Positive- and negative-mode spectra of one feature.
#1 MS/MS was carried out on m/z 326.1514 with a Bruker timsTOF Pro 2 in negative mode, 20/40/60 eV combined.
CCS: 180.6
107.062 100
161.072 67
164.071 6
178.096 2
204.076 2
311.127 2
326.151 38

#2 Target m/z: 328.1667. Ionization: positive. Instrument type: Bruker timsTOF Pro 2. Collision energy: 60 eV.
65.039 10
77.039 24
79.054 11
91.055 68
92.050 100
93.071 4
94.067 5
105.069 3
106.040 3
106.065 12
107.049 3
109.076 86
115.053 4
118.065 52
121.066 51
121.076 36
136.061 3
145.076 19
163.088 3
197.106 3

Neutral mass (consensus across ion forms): 327.1587 from 326.1514 as [M-H]-, 327.1594 from 328.1667 as [M+H]+
Question: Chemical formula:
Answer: C18H21N3O3
Question: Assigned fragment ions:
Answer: from the [M+H]+ precursor, 121.066 C8H9O+, 118.065 C8H8N+, 109.076 C6H9N2+, 92.050 C6H6N+, 91.055 C7H7+
Question: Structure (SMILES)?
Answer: COC(C(=O)NCCC(=O)Nc1cccc(C)n1)c1ccccc1
